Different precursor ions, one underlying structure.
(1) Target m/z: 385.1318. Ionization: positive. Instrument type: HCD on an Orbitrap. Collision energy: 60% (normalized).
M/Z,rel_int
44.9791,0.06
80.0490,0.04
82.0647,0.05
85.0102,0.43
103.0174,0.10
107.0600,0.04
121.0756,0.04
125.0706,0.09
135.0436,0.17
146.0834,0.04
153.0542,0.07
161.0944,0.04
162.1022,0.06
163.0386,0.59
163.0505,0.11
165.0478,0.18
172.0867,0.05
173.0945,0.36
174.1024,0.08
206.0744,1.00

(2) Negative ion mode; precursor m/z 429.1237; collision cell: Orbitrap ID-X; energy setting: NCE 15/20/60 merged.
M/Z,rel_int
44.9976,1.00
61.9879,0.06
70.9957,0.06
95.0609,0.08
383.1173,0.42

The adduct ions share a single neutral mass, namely 384.1245 from 385.1318 as [M+H]+; 384.1255 from 429.1237 as [M+HCOO]-.
Elemental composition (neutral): C19H20N4O3S. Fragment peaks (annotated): from the [M+H]+ precursor, 206.0744 C10H12N3S+; 163.0386 C9H7O3+; 135.0436 C8H7O2+; 103.0174 C7H3O+; 80.0490 C5H6N+. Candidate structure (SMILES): COC(=O)c1ccc(C(=O)NCCc2csc(-n3nc(C)cc3C)n2)cc1.
